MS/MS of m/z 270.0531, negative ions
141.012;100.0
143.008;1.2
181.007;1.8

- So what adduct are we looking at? [M-H]-
- Which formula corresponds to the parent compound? C12H14ClNO4
- Main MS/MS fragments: 141.012 C7H6ClO-
- What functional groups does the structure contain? carboxylic acid, amide, benzene ring, aryl chloride
- Connectivity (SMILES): N(C)(CC(=O)O)C(=O)COc1ccc(Cl)cc1C
- Putative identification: 2-[2-(4-chloro-2-methylphenoxy)-N-methylacetamido]acetic acid
- Which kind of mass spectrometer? Bruker timsTOF Pro 2
- Energy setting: stepped 20/40/60 eV
- Collision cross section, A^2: 163.4
